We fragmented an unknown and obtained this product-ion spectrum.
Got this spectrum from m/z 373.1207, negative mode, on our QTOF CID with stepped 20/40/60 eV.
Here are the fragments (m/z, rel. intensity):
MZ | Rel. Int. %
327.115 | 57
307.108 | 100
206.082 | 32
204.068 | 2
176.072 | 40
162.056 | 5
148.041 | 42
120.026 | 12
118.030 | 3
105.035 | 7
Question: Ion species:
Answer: [M+HCOO]-
Question: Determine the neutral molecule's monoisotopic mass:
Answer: 328.1223
Question: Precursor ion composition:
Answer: C19H18FN2O5-
Question: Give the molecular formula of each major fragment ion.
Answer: 327.115 C18H16FN2O3-; 307.108 C18H15N2O3-; 206.082 C11H12NO3-; 176.072 C10H10NO2-; 148.041 C8H6NO2-
Question: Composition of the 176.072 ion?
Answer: C10H10NO2-
Question: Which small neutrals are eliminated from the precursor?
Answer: CH2O2 (formic acid from the adduct) to 327.115
Question: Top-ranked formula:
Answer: C18H17FN2O3
Question: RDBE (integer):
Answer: 11
Question: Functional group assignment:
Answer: amide, alcohol, nitrile, benzene ring, aryl fluoride
Question: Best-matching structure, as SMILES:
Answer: CC(O)CNC(=O)c1cccc(OCc2ccc(F)cc2C#N)c1
